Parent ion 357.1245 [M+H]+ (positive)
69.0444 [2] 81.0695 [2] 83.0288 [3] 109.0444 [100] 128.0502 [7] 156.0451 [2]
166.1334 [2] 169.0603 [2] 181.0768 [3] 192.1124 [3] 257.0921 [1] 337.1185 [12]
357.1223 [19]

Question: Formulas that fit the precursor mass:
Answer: C19H17FN2O4 (0.0 ppm), C12H25N2O6PS (+0.4 ppm), C19H20ClF3O (+4.9 ppm); 54 CHNOPSFCl formulas within 5 ppm
Question: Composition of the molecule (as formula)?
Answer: C19H17FN2O4
Question: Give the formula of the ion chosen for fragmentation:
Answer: C19H18FN2O4+
Question: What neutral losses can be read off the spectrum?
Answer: FH (hydrogen fluoride) to 337.1185
Question: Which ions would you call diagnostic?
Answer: 109.0444 = fluorobenzyl
Question: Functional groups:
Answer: amide, benzene ring, pyridine, furan, aryl fluoride
Question: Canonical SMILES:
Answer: c1cc(COc2cn(C)c(C(=O)NCc3ccco3)cc2=O)ccc1F
Question: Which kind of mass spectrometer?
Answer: Orbitrap ID-X
Question: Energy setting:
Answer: merged NCE 20/30/60
